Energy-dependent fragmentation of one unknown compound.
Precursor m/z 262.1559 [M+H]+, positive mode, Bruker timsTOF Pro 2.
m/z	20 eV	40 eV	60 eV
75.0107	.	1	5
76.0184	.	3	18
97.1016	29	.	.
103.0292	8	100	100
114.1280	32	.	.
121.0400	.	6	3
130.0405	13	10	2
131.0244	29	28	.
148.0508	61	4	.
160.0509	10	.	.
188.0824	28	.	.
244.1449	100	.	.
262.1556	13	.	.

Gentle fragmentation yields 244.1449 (C14H18N3O+) as the main ion, while stronger fragmentation makes 103.0292 (C6H3N2+) the main ion.
{"fragments": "244.1449 C14H18N3O+, 188.0824 C10H10N3O+, 148.0508 C7H6N3O+, 131.0244 C7H3N2O+, 130.0405 C7H4N3+, 114.1280 C7H16N+, 103.0292 C6H3N2+, 97.1016 C7H13+", "formula": "C14H19N3O2", "smiles": "c1cc(C(=O)NC(CO)CC(C)(C)C)ncc1C#N"}
